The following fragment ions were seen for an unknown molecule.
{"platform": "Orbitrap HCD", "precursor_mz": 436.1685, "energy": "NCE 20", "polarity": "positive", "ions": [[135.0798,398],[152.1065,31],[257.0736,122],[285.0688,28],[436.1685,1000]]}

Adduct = [M+H]+
Formula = C24H25N3O3S
Groups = amide; methoxy; benzene ring; thiazole
Smiles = COc1ccccc1CCNC(=O)C1CCCc2sc(NC(=O)c3ccccc3)nc21
